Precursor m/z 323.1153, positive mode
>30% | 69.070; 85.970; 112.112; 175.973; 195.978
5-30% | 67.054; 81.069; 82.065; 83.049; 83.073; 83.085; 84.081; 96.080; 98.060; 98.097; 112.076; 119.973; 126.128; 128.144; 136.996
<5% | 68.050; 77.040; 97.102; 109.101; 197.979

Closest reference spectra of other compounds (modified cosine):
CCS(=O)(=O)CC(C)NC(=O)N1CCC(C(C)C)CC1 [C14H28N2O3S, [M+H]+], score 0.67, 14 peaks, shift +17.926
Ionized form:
[M+H]+
Which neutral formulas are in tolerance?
C12H17F3N4OS (+1.6 ppm), C11H15N8O2P (+7.7 ppm), C9H21F3N4OS2 (-8.9 ppm); 62 CHNOPSFCl formulas within 10 ppm
From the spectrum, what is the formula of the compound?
C12H17F3N4OS
Fragmentation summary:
195.978 C4HF3N3OS+; 112.112 C7H14N+; 69.070 C5H9+
Groups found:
urea; piperidine; trifluoromethyl
Inferred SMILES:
CC(C)C1CCN(C(=O)Nc2nnc(C(F)(F)F)s2)CC1
Instrument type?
Bruker timsTOF Pro 2
Which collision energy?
60 eV
CCS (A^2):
173.6
